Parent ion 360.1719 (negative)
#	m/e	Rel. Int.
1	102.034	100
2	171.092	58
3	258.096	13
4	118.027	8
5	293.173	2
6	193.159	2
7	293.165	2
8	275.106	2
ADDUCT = [M-H]-
CANDIDATE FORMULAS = C22H23N3O2 (+0.4 ppm), C16H31ClF3NS (-7.2 ppm), C17H29FNO4P (-7.3 ppm), C13H26F3N3O5 (-9.1 ppm); 56 CHNOPSFCl formulas within 10 ppm
FORMULA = C22H23N3O2
NAME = 1-[(3-cyanophenyl)methyl]-3-[(2R,4R)-2-methyl-3,4-dihydro-2H-1-benzopyran-4-yl]-1-(prop-2-en-1-yl)urea
SMILES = C=CCN(Cc1cccc(C#N)c1)C(=O)NC1CC(C)Oc2ccccc21
INSTRUMENT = Bruker timsTOF Pro 2
COLLISION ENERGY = stepped 20/40/60 eV
CCS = 208.7
